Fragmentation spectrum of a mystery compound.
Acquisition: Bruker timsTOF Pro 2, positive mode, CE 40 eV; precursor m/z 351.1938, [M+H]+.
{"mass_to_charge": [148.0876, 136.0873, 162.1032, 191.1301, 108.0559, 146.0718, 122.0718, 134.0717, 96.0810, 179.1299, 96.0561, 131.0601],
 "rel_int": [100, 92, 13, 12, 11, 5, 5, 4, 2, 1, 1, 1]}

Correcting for [M+H]+, the parent compound comes out at 351.1938 - 1.0073 = 350.1865 Da.
41 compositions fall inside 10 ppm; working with C19H22N6O (+2.9 ppm; RDBE 12).
Working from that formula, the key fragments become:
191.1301 C10H15N4+, loss of C9H8N2O
162.1032 C9H12N3+, loss of C10H11N3O
148.0876 C8H10N3+, loss of C11H13N3O
146.0718 C8H8N3+, loss of C11H15N3O
136.0873 C7H10N3+, loss of C12H13N3O
122.0718 C6H8N3+, loss of C13H15N3O
108.0559 C5H6N3+, loss of C14H17N3O
Suggested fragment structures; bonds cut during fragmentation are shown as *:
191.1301 *CN1CCCN(c2cccnn2)CC1
162.1032 *CCCN(CC*)c1cccnn1
The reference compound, c1ccc(-c2noc(CCN3CCCN(c4cccnn4)CC3)n2)cc1, has the formula C19H22N6O.
